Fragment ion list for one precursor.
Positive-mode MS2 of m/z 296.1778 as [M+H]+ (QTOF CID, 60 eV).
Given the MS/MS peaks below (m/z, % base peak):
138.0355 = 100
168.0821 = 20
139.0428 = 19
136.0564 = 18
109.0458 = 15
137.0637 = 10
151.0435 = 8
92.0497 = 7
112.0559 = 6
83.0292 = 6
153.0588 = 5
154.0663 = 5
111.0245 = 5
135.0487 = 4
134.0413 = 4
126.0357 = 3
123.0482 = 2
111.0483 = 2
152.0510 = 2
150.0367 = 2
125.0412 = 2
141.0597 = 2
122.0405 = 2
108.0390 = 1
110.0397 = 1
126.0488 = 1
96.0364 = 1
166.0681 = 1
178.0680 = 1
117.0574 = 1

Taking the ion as [M+H]+, the neutral mass is 296.1778 - 1.0073 = 295.1705 Da.
The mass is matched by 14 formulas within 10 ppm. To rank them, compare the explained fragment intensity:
C15H22FN3O2 +3.1 ppm, 82%
C18H21N3O +7.0 ppm, 68%
C10H25N5O3S +9.2 ppm, 41%
C8H19F2N9O +8.3 ppm, 36%
C10H20F3N7 -9.2 ppm, 23%
Evidence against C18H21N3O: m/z 136.0564 is matched only by C8H7FN+ from C15H22FN3O2.
The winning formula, C15H22FN3O2, shows a +3.1 ppm deviation and RDBE 6.
Main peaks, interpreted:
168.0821 C9H11FNO+, loss of C6H12N2O
151.0435 C8H6FNO+, loss of C7H17N2O
139.0428 C7H6FNO+, loss of C8H17N2O
138.0355 C7H5FNO+, loss of C8H18N2O
137.0637 C8H8FN+, loss of C7H15N2O2
136.0564 C8H7FN+, loss of C7H16N2O2
109.0458 C7H6F+, loss of C8H17N3O2; fluorobenzyl
What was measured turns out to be CCC(N)C(=O)N1CCN(c2ccc(F)cc2OC)CC1, i.e. C15H22FN3O2.
